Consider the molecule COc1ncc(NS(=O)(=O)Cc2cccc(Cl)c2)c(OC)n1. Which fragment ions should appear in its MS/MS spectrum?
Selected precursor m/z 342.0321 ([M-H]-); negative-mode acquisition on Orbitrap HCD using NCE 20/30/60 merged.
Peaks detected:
342.030 100% [C13H13ClN3O4S-]
109.027 83% [C4H3N3O-]
124.051 42% [C5H6N3O-]
63.962 38% [O2S-]
79.957 34% [O3S-]
153.053 28% [C6H7N3O2-]
139.038 26% [C5H5N3O2-]
124.014 25%
310.004 14% [C12H9ClN3O3S-]
138.030 12% [C5H4N3O2-]
262.037 11%
152.045 10% [C6H6N3O2-]
217.015 10%
185.996 5%
263.045 4%
41.998 4%
137.022 4% [C5H3N3O2-]
327.006 3% [C12H10ClN3O4S-]
248.033 3%
201.991 3%
